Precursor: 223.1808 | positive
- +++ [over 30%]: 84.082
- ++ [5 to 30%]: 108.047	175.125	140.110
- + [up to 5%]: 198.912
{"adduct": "[M+H-CH3OH]+", "formula": "C14H26N2O2", "fragments": "175.125 C11H15N2+, 140.110 C8H14NO+, 108.047 C6H6NO+, 84.082 C5H10N+", "diagnostic_ions": "84.082 = tetrahydropyridinium (piperidine type)", "smiles": "C1CCC(C(=O)NC2CC(C)(OC)C2(C)C)NC1", "instrument": "Bruker timsTOF Pro 2", "collision_energy": "20/40 eV combined", "ccs": "158.9"}
